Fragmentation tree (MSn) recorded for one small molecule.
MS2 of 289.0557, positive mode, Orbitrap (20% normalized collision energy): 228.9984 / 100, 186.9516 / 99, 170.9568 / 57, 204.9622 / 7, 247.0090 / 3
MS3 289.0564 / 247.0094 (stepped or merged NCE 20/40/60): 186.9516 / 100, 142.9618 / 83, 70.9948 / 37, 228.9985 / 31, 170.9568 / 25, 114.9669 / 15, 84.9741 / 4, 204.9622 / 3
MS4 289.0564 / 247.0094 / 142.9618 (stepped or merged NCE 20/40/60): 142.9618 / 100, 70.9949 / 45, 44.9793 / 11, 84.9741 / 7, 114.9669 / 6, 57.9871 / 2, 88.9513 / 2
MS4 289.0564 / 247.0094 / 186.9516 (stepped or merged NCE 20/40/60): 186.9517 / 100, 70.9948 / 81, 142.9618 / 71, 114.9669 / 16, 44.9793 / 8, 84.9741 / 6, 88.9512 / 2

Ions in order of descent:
C12H17O4S2+, minus C3H6 gives C9H11O4S2+, minus C4H8O3 gives C5H3OS2+
C12H17O4S2+, minus C3H6 gives C9H11O4S2+, minus C3H8O gives C6H3O3S2+
Determine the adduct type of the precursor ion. [M+H]+. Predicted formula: C12H16O4S2. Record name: malotilate. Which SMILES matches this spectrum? CC(C)OC(=O)C(C(=O)OC(C)C)=C1SC=CS1.
